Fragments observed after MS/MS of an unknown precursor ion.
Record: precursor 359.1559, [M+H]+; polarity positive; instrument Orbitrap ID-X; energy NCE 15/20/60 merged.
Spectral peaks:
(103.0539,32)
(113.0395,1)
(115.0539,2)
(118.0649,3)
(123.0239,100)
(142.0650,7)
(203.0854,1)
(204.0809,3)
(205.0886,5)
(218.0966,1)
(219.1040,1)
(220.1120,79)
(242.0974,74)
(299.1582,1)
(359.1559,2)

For [M+H]+ the neutral molecule weighs 359.1559 - 1.0073 = 358.1486.
Taking C23H19FN2O from the 40 candidates at 5 ppm (+1.3 ppm error, RDBE 15).
Taking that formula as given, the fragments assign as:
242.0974 C15H13FNO+, loss of C8H7N
220.1120 C16H14N+, loss of C7H6FNO
205.0886 C15H11N+, loss of C8H9FNO
204.0809 C15H10N+, loss of C8H10FNO
142.0650 C10H8N+, loss of C13H12FNO
123.0239 C7H4FO+, loss of C16H16N2
103.0539 C8H7+, loss of C15H13FN2O
Which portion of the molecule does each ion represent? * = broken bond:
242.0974 *C(CNC(=O)c1ccccc1F)c1ccccc1
220.1120 *CC(c1ccccc1)c1c[nH]c2ccccc12
205.0886 *C(c1ccccc1)c1c[nH]c2ccccc12
204.0809 *C(c1ccccc1)c1c[nH]c2ccccc12
Everything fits 2-fluoro-N-[2-(1H-indol-3-yl)-2-phenylethyl]benzamide, C23H19FN2O, SMILES O=C(NCC(c1ccccc1)c1c[nH]c2ccccc12)c1ccccc1F.
